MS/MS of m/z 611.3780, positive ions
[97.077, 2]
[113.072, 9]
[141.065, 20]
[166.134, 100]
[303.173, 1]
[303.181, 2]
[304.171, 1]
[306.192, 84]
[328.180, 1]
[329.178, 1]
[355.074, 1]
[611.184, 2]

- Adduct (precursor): [2M+H]+
- neutral_monoisotopic_mass: 305.1852
- Molecular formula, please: C15H23N5O2
- Product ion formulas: 306.192 C15H24N5O2+, 166.134 C9H16N3+, 141.065 C6H9N2O2+, 113.072 C5H9N2O+
- Structure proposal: Cc1cc(C2CCCN(C(=O)CN3CCCNC3=O)C2)[nH]n1
- Instrument: Bruker timsTOF Pro 2
- Which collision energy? stepped 20/40/60 eV
- CCS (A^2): 230.6
